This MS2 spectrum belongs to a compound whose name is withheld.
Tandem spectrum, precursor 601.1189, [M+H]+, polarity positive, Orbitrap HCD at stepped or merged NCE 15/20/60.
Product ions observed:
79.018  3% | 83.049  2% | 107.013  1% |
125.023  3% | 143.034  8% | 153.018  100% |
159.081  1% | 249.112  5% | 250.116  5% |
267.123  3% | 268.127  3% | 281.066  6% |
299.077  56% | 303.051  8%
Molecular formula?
C28H24O15
Predicted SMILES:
C1(OC(=O)c2cc(O)c(O)c(O)c2)C(O)C(C)OC(Oc2c(-c3ccc(O)c(O)c3)oc3cc(O)cc(O)c3c2=O)C1O
Compound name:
3''-Galloylquercitrin
